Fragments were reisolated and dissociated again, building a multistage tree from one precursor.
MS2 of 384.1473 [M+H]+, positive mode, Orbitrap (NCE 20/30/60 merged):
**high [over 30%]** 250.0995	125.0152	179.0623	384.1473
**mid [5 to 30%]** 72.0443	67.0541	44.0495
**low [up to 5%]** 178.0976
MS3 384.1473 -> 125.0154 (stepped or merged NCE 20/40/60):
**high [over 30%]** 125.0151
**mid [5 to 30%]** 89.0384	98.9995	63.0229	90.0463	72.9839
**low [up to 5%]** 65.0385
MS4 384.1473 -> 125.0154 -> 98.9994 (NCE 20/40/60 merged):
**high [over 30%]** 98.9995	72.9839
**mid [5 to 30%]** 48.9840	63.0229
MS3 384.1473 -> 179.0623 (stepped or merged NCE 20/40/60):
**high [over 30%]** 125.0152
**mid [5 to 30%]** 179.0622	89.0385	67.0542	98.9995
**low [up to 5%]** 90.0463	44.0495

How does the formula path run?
C21H23ClN3O2+ -(C14H17N3O2)-> C7H6Cl+ -(C2H2)-> C5H4Cl+
C21H23ClN3O2+ -(C10H11N3O2)-> C11H12Cl+
formula	C21H22ClN3O2
smiles	O=C(NCCn1cc(-c2ccco2)cn1)C1(c2ccc(Cl)cc2)CCCC1
